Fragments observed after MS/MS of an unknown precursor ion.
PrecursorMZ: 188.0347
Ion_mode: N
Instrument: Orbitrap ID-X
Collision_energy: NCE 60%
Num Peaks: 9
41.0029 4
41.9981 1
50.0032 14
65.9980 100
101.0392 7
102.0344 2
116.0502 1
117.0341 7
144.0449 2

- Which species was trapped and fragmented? [M-H]-
- Monoisotopic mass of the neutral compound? 189.0426
- Which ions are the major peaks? 65.9980 C3NO-, 50.0032 C3N-
- Neutral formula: C10H7NO3
- What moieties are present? carboxylic acid; benzene ring
- In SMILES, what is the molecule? c1(C(=O)O)cnoc1-c1ccccc1
